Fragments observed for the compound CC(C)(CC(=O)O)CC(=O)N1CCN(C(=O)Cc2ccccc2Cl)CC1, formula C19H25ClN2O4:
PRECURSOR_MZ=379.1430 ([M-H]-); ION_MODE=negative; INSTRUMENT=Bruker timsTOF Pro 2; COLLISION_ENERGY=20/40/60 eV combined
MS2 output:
227.140 / 100 (C11H19N2O3-), 379.144 / 35 (C19H24ClN2O4-), 97.067 / 7 (C6H9O-), 127.088 / 6 (C6H11N2O-), 150.996 / 4 (C8H4ClO-), 141.056 / 3 (C7H9O3-)
Collision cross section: 189.7
